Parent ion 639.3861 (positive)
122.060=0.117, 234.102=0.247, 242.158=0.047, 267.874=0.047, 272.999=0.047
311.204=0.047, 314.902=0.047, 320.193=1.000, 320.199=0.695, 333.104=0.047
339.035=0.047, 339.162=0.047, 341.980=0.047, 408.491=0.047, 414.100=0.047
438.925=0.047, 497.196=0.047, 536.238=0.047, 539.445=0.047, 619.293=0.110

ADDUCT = [2M+H]+
FORMULA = C17H25N3O3
FRAGMENTS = 122.060 C7H8NO+
GROUPS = amide; lactam; methoxy; pyridine; piperazine
SMILES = COc1cc(C)cnc1C(=O)N1CCN(CC(C)C)C(=O)C1C
NAME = 4-(3-methoxy-5-methylpyridine-2-carbonyl)-3-methyl-1-(2-methylpropyl)piperazin-2-one
INSTRUMENT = Bruker timsTOF Pro 2
COLLISION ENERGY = 20/40/60 eV combined
CCS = 244.0
